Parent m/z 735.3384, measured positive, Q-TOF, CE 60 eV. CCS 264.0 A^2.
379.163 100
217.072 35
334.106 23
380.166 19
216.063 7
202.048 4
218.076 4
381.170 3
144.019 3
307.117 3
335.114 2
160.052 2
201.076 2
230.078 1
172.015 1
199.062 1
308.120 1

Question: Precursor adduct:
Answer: [2M+Na]+
Question: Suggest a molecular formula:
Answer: C20H24N2O4
Question: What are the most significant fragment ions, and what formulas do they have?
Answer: 379.163 C20H24N2NaO4+, 334.106 C18H17NNaO4+, 216.063 C10H11NNaO3+, 202.048 C9H9NNaO3+
Question: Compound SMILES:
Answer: CCc1ccc(NC(=O)COc2c(OC)cccc2C(=O)N(C)C)cc1
